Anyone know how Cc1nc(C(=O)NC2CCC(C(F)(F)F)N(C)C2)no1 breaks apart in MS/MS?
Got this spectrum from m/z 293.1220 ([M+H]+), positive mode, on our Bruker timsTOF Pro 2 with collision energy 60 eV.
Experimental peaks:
# ProductMz height
68.0503 6
77.0200 3
80.0503 4
81.0580 3
82.0658 80
94.0659 5
96.0814 75
97.0890 48
98.0399 3
110.0220 11
112.0373 34
116.0876 6
138.0529 76
151.0605 4
164.0686 5
166.0841 100
